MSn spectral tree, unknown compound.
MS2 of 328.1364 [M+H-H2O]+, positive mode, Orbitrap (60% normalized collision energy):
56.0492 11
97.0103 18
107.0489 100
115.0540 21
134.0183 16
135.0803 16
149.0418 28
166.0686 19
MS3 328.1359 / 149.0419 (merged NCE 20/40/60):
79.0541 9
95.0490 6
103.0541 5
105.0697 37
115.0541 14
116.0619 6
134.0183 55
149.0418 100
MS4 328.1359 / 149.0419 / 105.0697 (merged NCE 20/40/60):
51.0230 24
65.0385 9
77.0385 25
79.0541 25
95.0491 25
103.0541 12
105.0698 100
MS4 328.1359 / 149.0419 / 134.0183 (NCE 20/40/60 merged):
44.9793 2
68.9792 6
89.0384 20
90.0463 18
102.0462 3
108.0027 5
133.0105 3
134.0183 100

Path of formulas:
C19H22NO2S+, minus C10H13NO2 gives C9H9S+, minus CS gives C8H9+
C19H22NO2S+, minus C10H13NO2 gives C9H9S+, minus CH3 gives C8H6S+
Molecular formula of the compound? C19H23NO3S. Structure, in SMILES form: CCOc1ccc(CC(=O)NCC(O)(c2cccs2)C2CC2)cc1.
